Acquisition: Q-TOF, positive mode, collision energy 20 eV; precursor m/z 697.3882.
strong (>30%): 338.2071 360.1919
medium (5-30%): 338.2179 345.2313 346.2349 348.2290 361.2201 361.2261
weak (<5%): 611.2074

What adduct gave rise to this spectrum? [2M+Na]+. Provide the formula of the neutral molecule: C17H27N3O4.
